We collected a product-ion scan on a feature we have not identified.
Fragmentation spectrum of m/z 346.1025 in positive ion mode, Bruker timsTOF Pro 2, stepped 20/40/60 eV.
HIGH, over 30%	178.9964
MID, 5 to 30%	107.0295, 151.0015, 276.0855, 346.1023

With [M+H]+ as the ion type, we get M = 346.1025 - 1.0073 = 345.0952.
Mass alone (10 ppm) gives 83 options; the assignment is C17H16FN3O2S, error +1.4 ppm, RDBE 11.
The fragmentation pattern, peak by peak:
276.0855 C15H15FNOS+, loss of C2H2N2O
178.9964 C9H4FOS+, loss of C8H13N3O
151.0015 C8H4FS+, loss of C9H13N3O2
Fragment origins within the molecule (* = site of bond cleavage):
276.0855 *C1CCCCCN1C(=O)c1cc2cc(F)ccc2s1
178.9964 *C(=O)c1cc2cc(F)ccc2s1
151.0015 *c1cc2cc(F)ccc2s1
Our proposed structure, O=C(c1cc2cc(F)ccc2s1)N1CCCCCC1c1ncon1, matches the formula C17H16FN3O2S.
